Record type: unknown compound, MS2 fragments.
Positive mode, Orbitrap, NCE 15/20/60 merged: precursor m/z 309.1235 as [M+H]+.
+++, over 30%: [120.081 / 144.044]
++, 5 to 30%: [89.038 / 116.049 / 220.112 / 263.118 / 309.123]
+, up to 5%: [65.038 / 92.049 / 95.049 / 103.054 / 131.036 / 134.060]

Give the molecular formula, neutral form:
C18H16N2O3
Structure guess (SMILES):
O=C(NC(Cc1ccccc1)C(=O)O)c1cc2ccccc2[nH]1
